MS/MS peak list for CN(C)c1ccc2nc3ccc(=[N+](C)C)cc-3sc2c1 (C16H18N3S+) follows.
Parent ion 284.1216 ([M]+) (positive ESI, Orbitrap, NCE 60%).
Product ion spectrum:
intense [30-100%]: 268.0898. moderate [5-30%]: 240.0713, 241.0790, 284.1214. faint [0-5%]: 225.0479, 239.0635, 254.0743, 269.0977.
